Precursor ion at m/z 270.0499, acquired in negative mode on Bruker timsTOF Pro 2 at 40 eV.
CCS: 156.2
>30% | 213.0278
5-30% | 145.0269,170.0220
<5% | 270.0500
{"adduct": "[M-H]-", "neutral_mass": "271.0569", "fragments": "170.0220 C8H3F3N-; 145.0269 C7H4F3-", "formula": "C11H8F3N3O2", "rdbe": "8", "groups": "amide, benzene ring, trifluoromethyl", "smiles": "Cc1noc(NC(=O)c2cccc(C(F)(F)F)c2)n1"}
